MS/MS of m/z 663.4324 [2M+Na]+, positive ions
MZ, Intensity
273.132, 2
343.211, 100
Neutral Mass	320.2212
Formula	C17H28N4O2
Groups	amide
Smiles	CC(C)C(C)N(C(=O)Cn1nc2n(c1=O)CCCCC2)C1CC1
Name	N-cyclopropyl-N-(3-methylbutan-2-yl)-2-{3-oxo-2H,3H,5H,6H,7H,8H,9H-[1,2,4]triazolo[4,3-a]azepin-2-yl}acetamide
Instrument	Bruker timsTOF Pro 2
Collision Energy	60 eV
Ccs	261.0
